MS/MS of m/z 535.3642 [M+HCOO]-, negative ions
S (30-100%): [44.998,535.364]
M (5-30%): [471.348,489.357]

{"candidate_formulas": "C30H50O5 (+0.4 ppm), C28H52F2O2S (+0.8 ppm), C24H51N4O4P (+2.5 ppm); 18 CHNOPSFCl formulas within 5 ppm", "formula": "C30H50O5", "class": "Prenol lipids", "name": "Alisol A", "smiles": "CC(CC(O)C(O)C(C)(C)O)C1=C2CC(O)C3C4(C)CCC(=O)C(C)(C)C4CCC3(C)C2(C)CC1", "instrument": "Orbitrap ID-X", "collision_energy": "NCE 20%"}
